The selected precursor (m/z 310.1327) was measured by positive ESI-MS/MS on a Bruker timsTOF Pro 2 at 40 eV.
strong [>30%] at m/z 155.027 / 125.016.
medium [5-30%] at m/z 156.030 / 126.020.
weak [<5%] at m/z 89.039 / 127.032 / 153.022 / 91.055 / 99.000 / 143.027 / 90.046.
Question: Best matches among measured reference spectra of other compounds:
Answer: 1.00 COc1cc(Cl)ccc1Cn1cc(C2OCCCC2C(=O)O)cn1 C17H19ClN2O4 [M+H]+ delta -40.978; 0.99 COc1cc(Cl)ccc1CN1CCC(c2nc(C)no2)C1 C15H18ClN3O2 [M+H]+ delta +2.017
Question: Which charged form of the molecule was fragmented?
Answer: [M+H]+
Question: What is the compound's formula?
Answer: C15H20ClN3O2
Question: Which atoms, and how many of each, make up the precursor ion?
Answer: C15H21ClN3O2+
Question: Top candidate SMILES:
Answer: COc1cc(Cl)ccc1CN1CCC2C(C1)NC(=O)N2C
Question: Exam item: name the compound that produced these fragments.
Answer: (3aR,7aS)-5-[(4-chloro-2-methoxyphenyl)methyl]-1-methyl-octahydro-1H-imidazo[4,5-c]pyridin-2-one
